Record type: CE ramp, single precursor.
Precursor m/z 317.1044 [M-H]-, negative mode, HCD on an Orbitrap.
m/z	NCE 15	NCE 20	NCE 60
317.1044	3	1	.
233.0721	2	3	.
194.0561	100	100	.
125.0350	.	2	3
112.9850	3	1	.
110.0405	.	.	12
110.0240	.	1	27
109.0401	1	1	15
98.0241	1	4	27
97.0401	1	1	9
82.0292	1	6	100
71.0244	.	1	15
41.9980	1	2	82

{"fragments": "110.0405 C6H5FN-; 110.0240 C5H4NO2-; 109.0401 C5H5N2O-; 98.0241 C4H4NO2-; 82.0292 C4H4NO-; 71.0244 C2H3N2O-; 41.9980 CNO-", "formula": "C15H15FN4O3", "smiles": "Cc1noc(CNC(=O)C2CC(=O)N(c3ccc(F)cc3)C2)n1"}
